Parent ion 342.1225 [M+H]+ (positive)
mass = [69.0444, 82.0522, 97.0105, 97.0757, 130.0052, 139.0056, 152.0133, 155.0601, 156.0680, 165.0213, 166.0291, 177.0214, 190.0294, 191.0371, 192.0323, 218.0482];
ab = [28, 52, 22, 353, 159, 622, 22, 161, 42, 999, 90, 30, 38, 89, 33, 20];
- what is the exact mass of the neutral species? 341.1156
- Deduce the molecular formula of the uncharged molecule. C16H16ClN7
- Assign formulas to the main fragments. 166.0291 C8H7ClN2+, 165.0213 C8H6ClN2+, 97.0757 C5H9N2+, 82.0522 C4H6N2+
- Molecule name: 1-({6-chloroimidazo[1,2-a]pyridin-2-yl}methyl)-4-[(2-ethyl-1H-imidazol-1-yl)methyl]-1H-1,2,3-triazole
- 2D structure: CCc1nccn1Cc1cn(Cc2cn3cc(Cl)ccc3n2)nn1
- Which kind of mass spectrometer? Orbitrap ID-X
- Energy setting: NCE 60%
